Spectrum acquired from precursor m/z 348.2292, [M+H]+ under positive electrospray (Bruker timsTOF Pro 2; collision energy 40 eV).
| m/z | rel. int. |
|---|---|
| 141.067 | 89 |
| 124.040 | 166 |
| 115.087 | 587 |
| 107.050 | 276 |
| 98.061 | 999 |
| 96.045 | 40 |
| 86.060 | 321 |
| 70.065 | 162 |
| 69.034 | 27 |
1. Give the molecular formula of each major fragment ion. 115.087 C5H11N2O+, 98.061 C5H8NO+, 86.060 C4H8NO+
2. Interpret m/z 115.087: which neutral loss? C14H19NO2
3. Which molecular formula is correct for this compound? C19H29N3O3
4. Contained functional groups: amide; urea; benzene ring; pyrrolidine
5. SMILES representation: CC(CCc1ccc(OC(C)C)cc1)NC(=O)N1CCC(C(N)=O)C1
